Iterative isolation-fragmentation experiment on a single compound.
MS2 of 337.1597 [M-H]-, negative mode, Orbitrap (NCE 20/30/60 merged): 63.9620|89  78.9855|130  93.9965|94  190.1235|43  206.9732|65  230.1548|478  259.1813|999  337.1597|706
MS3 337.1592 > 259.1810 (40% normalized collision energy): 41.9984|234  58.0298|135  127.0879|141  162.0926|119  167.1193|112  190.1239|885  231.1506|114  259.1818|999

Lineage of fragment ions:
C17H25N2O3S- -(CH2O2S)-> C16H23N2O-
{"formula": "C17H26N2O3S", "smiles": "c1(C)ccc(C(CC)NC(=O)C2CCCN(S(C)(=O)=O)C2)cc1", "name": "1-methanesulfonyl-N-[1-(4-methylphenyl)propyl]piperidine-3-carboxamide"}
